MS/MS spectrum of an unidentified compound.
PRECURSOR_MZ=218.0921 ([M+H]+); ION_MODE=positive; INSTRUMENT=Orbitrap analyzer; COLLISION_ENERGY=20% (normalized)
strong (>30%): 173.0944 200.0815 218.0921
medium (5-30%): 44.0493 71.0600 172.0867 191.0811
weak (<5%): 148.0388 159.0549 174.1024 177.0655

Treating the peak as [M+H]+ leaves a neutral of 218.0921 - 1.0073 = 217.0848 Da.
Mass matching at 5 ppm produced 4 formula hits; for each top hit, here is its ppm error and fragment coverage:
C11H11N3O2 -1.4 ppm, 100%
C6H12ClN7 +2.5 ppm, 16%
C6H11F4N3O +4.6 ppm, 16%
m/z 173.0944 -> C10H11N3+ (from C11H11N3O2); no match within C6H12ClN7.
Record: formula C11H11N3O2; mass accuracy -1.4 ppm; RDBE 8; chosen by fragment support.
Assign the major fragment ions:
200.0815 C11H10N3O+, loss of water (H2O)
174.1024 C10H12N3+, loss of carbon dioxide (CO2)
173.0944 C10H11N3+, loss of CHO2
172.0867 C10H10N3+, loss of formic acid (or H2O + CO) (CH2O2)
Product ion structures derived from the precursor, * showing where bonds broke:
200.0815 *C(=O)c1cccc(Nc2cnn(C)c2)c1
174.1024 *c1cccc(Nc2cnn(C)c2)c1
173.0944 *c1cccc(Nc2cnn(C)c2)c1
172.0867 *c1cccc(Nc2cnn(C)c2)c1
The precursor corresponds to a C11H11N3O2 species with structure N(c1cccc(C(=O)O)c1)c1cnn(C)c1.
